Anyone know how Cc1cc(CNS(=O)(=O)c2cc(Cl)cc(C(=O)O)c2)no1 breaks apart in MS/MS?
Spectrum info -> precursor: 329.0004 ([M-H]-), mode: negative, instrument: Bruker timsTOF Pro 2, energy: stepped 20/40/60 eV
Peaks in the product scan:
174.963 100 C6H4ClO2S-
82.031 71 C4H4NO-
285.011 61 C11H10ClN2O3S-
201.974 58 C7H5ClNO2S-
189.974 45 C6H5ClNO2S-
329.000 43 C12H10ClN2O5S-
221.049 32
111.001 22 C6H4Cl-
109.041 21 C5H5N2O-
191.015 20
245.964 20 C8H5ClNO4S-
126.012 18
192.023 15
94.031 8 C5H4NO-
258.000 8
175.018 7 C5H7N2O3S-
111.057 7 C5H7N2O-
257.017 4 C10H10ClN2O2S-
173.955 4 C6H3ClO2S-
126.996 3 C6H4ClO-
CCS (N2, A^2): 163.9
